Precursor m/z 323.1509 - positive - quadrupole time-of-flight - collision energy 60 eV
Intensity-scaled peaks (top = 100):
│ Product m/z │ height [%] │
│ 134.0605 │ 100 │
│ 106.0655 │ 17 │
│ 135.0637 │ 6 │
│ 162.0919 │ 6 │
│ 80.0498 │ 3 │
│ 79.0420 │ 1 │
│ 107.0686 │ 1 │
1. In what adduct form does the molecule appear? [M+H]+
2. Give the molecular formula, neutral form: C18H18N4O2
3. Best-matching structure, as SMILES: c1cc(C2OCCCC2NC(=O)c2cccc3[nH]ncc23)ccn1
